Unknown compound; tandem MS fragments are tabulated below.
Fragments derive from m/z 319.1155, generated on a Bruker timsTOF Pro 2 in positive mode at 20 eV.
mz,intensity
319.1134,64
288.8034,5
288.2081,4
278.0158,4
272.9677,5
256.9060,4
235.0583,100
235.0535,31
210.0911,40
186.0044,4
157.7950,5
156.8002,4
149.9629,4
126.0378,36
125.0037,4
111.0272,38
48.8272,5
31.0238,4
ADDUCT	[M+H]+
PRECURSOR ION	C13H23N2O3S2+
FORMULA	C13H22N2O3S2
SMILES	CN(C)S(=O)(=O)c1ccc(CCNC(=O)C(C)(C)C)s1
